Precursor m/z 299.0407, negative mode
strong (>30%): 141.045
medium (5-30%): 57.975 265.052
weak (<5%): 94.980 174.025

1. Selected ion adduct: [M-H]-
2. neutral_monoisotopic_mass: 300.0488
3. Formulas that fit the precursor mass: C14H9FN4OS (-0.4 ppm), C12H11F2N2O3P (+1.5 ppm), C16H13ClN2S (-2.7 ppm), C9H13FO10 (-4.3 ppm); 31 CHNOPSFCl formulas within 5 ppm
4. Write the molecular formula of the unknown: C16H13ClN2S
5. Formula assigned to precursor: C16H12ClN2S-
6. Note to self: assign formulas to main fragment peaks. 57.975 CNS-
7. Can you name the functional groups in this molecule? benzene ring, indole, aryl chloride
8. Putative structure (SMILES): S=C(N)c1cn(Cc2ccc(Cl)cc2)c2ccccc12
9. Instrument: Orbitrap ID-X
10. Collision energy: NCE 45
